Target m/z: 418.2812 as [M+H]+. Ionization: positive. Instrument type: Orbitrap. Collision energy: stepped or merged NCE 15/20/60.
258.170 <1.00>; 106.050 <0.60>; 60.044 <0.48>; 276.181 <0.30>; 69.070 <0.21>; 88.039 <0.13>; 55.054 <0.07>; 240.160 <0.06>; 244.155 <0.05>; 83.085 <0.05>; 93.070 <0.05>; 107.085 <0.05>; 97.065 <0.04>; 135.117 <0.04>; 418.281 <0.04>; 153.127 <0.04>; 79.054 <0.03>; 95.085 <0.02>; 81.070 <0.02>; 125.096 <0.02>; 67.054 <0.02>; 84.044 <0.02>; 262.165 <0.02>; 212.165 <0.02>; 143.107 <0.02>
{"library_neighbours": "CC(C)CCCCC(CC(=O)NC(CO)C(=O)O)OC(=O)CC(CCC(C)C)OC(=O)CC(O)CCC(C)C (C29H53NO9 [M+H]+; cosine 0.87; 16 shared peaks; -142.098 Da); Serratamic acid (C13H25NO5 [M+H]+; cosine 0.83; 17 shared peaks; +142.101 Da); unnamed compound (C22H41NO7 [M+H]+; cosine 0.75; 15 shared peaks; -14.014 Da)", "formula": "C21H39NO7", "fragments": "276.181 C13H26NO5+, 258.170 C13H24NO4+, 240.160 C13H22NO3+, 106.050 C3H8NO3+, 88.039 C3H6NO2+, 69.070 C5H9+, 60.044 C2H6NO+, 55.054 C4H7+", "smiles": "CC(C)CCCCC(CC(=O)NC(CO)C(=O)O)OC(=O)CC(O)CCC(C)C", "name": "3-hydroxy-2-[[3-(3-hydroxy-6-methylheptanoyl)oxy-8-methylnonanoyl]amino]propanoic acid"}
